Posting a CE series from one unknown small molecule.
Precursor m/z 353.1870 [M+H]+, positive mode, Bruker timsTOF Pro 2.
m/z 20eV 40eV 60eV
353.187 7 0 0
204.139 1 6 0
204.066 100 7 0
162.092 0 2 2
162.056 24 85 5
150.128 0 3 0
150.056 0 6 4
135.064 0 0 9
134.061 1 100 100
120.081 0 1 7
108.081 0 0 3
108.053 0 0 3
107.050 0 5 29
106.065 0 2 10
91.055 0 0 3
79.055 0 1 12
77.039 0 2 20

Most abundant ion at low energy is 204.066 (C11H10NO3+); at high energy it is 134.061 (C8H8NO+).
Fragments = 204.066 C11H10NO3+; 162.056 C9H8NO2+; 134.061 C8H8NO+; 107.050 C7H7O+; 106.065 C7H8N+; 79.055 C6H7+; 77.039 C6H5+
Formula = C21H24N2O3
Smiles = CC(C)c1ccc(N(C)C(=O)CCN2C(=O)COc3ccccc32)cc1
